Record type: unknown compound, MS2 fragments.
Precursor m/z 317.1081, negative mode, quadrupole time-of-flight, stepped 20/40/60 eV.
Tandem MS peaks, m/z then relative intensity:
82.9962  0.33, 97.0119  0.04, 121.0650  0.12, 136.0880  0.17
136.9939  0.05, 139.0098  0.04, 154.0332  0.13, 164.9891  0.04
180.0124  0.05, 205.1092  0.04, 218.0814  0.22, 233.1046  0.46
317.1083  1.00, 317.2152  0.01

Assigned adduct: [M-H]-. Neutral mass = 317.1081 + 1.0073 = 318.1154 Da.
Accurate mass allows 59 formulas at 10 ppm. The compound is C15H18N4O2S (+1.0 ppm, 9 rings plus double bonds).
Breaking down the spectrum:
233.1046 C11H13N4O2-, loss of C4H4S
218.0814 C10H10N4O2-, loss of C5H7S
154.0332 C7H8NOS-, loss of C8H9N3O
136.0880 C7H10N3-, loss of C8H7NO2S
82.9962 C4H3S-, loss of C11H14N4O2
Suggested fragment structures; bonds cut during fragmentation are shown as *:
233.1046 *C(=O)N(C)CC(=O)Nc1cc(C2CC2)nn1C
154.0332 *CN(C)C(=O)c1cccs1
136.0880 *Nc1cc(C2CC2)nn1C
82.9962 *c1cccs1
The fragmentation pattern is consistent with CN(CC(=O)Nc1cc(C2CC2)nn1C)C(=O)c1cccs1, formula C15H18N4O2S.
